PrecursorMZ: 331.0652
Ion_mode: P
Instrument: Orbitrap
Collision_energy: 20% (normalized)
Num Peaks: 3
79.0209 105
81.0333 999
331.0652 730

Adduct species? [M+Na]+
Neutral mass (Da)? 308.0750
Which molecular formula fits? C15H17ClN2OS
Note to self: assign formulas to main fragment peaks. 81.0333 C5H5O+
Structure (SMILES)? CCCC(=O)NCCc1csc(-c2ccc(Cl)cc2)n1
Give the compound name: Azoramide
